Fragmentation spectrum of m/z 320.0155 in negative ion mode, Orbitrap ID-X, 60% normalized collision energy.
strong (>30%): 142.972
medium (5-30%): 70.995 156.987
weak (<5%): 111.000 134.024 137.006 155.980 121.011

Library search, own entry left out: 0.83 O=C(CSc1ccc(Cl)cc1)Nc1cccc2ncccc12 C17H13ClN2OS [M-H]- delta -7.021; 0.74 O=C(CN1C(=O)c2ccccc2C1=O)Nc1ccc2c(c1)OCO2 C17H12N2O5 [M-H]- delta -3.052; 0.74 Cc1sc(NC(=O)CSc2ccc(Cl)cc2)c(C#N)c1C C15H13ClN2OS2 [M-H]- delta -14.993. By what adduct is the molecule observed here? [M-H]-. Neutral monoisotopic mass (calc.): 321.0226. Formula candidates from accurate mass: C15H12ClNO3S (+0.4 ppm), C14H12NO4PS (+1.0 ppm), C13H5F6NO2 (+1.0 ppm), C7H7F4N3O7 (+2.4 ppm), C11H13FNO5PS (-2.6 ppm); 41 CHNOPSFCl formulas within 5 ppm. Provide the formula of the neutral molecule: C15H12ClNO3S. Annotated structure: O1COc2cc(NC(=O)CSc3ccc(Cl)cc3)ccc21.
